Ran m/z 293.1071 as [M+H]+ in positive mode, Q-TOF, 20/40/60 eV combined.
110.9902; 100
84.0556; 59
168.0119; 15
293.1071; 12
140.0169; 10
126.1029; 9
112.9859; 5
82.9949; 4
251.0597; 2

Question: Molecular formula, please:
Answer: C13H16N4O2S
Question: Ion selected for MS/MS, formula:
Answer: C13H17N4O2S+
Question: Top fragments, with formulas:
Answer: 168.0119 C7H6NO2S+, 110.9902 C5H3OS+, 84.0556 C3H6N3+
Question: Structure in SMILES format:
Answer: CC(C)n1nccc1NC(=O)CNC(=O)c1cccs1
